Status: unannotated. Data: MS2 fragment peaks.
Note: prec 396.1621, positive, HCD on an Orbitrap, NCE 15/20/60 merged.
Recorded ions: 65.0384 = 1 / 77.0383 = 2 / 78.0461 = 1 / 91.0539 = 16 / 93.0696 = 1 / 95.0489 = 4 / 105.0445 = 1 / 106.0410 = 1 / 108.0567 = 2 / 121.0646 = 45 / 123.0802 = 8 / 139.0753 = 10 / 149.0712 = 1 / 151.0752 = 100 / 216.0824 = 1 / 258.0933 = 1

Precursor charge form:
[M+H]+
Which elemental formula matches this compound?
C23H22FNO4
Assigned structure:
c1cc(OC)cc(CN(C(C)=O)c2cc(F)ccc2Oc2ccccc2)c1OC
